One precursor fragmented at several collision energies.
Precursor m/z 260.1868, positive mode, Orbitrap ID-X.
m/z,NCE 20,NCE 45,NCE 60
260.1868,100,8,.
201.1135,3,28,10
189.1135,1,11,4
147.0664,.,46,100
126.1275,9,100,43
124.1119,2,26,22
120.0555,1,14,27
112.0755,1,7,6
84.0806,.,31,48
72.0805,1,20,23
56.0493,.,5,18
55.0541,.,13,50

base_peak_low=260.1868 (C14H22N5+); base_peak_high=147.0664 (C7H7N4+)
{"adduct": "[M+H]+", "formula": "C14H21N5", "smiles": "CCCN1CCC(CNc2nccc3[nH]cnc23)C1"}
